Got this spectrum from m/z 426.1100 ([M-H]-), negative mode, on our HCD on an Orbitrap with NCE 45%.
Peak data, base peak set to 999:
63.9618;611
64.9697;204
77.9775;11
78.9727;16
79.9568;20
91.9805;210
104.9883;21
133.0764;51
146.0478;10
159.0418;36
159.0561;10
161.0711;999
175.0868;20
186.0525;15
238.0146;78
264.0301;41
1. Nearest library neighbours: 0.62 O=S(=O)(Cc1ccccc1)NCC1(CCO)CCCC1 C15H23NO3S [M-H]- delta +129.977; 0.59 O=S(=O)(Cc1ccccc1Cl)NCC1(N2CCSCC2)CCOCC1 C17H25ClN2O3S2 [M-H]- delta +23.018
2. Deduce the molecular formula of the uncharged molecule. C19H20F3N3O3S
3. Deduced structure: Cc1nn(CCNS(=O)(=O)Cc2ccc(C(F)(F)F)cc2)c(C)c1-c1ccco1
